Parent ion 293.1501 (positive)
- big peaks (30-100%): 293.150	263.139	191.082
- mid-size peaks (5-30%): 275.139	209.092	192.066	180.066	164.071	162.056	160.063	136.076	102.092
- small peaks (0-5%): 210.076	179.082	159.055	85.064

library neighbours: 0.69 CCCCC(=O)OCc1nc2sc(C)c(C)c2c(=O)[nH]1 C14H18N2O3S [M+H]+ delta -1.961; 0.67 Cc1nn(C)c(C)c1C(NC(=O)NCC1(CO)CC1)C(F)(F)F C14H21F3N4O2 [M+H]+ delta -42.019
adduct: [M+H]+
neutral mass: 292.1423
formula: C15H20N2O4
neutral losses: H2O (water) to 275.139; CH2O (formaldehyde) to 263.139
groups: alcohol, methoxy, benzene ring
smiles: COc1cc(CO)ccc1OCc1noc(C(C)(C)C)n1
instrument: Bruker timsTOF Pro 2
collision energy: 20 eV
ccs: 172.7
